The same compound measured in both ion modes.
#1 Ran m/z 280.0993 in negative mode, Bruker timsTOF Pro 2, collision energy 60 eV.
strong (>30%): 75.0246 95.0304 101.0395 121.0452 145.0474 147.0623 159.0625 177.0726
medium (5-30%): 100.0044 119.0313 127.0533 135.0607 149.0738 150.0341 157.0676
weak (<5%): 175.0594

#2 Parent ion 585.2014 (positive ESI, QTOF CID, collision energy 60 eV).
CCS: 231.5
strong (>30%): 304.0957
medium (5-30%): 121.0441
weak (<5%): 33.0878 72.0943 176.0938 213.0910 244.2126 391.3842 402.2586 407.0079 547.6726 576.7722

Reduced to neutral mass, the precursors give 281.1066 from 280.0993 as [M-H]-, 281.1061 from 585.2014 as [2M+Na]+.
1. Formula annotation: C14H16FNO4
2. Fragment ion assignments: from the [2M+Na]+ precursor, 304.0957 C14H16FNNaO4+; 121.0441 C8H6F+
3. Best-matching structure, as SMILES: O=C(O)CNC(=O)C1(c2cccc(F)c2)CCOCC1
